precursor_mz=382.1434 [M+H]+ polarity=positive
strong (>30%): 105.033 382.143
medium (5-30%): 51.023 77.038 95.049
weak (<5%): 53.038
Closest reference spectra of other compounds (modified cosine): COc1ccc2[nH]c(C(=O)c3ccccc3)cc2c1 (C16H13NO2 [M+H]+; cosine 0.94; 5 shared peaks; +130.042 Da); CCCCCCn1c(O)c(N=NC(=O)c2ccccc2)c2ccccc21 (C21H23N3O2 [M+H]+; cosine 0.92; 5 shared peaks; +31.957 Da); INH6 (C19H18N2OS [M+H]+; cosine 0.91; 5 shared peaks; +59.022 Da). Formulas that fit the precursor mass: C25H19NO3 (-1.0 ppm), C16H21FN5O3P (-1.3 ppm), C16H25ClFNO6 (+1.8 ppm); 57 CHNOPSFCl formulas within 5 ppm. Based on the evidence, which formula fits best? C25H19NO3. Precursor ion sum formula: C25H20NO3+. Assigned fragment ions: 105.033 C7H5O+; 95.049 C6H7O+; 77.038 C6H5+. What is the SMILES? O=C(Oc1c(-c2ccccc2)c(=O)n2c3c(cccc13)CCC2)c1ccccc1. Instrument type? Orbitrap ID-X, MSn scans merged into one pseudo-MS2. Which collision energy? stepped or merged NCE 20/30/40/60.
